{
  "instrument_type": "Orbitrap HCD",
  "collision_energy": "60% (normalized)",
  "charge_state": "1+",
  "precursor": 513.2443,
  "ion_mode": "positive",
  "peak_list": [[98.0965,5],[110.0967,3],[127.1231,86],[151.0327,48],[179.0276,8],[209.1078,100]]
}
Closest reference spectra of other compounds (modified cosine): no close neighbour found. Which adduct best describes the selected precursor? [M+H]+. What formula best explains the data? C29H32N6OS. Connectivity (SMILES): Cc1cc(-c2ccc3c(c2)CCC3N2CC3(CCN(C(=O)Cc4cn5cc(C)sc5n4)CC3)C2)ncn1.
